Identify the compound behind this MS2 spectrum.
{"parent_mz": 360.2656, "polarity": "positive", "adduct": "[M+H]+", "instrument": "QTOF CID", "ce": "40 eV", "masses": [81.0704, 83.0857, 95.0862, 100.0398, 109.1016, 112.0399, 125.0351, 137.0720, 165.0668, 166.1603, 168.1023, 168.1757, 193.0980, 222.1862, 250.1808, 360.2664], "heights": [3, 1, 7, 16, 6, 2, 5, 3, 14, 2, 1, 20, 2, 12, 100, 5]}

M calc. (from [M+H]+): 360.2656 - 1.0073 = 359.2583 Da
Mass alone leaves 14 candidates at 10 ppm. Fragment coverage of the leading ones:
C21H33N3O2 +2.9 ppm, 100%
C16H34ClN7 +5.3 ppm, 74%
C14H30FN9O +7.2 ppm, 79%
m/z 165.0668 unexplained by C14H30FN9O; explained by C21H33N3O2 as C8H9N2O2+.
Fragment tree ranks C21H33N3O2 first (+2.9 ppm, RDBE 7).
The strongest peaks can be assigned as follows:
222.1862 C14H24NO+, loss of C7H10N2O
168.1757 C11H22N+, loss of C10H12N2O2
165.0668 C8H9N2O2+, loss of C13H25N
137.0720 C7H9N2O+, loss of C14H25NO
125.0351 C5H5N2O2+, loss of C16H29N
109.1016 C8H13+, loss of C13H21N3O2
95.0862 C7H11+, loss of C14H23N3O2
Substructures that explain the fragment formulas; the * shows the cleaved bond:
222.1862 *CCC(=O)N1CCCC2(CCCCC2)CC1
168.1757 *N1CCCC2(CCCCC2)CC1
137.0720 *c1nc(C2CCCC2)no1
125.0351 *C(=O)CCc1nc(*)no1
The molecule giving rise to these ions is C1CC2(CCCCC2)CCCN1C(=O)CCc1nc(C2CCCC2)no1 (C21H33N3O2).
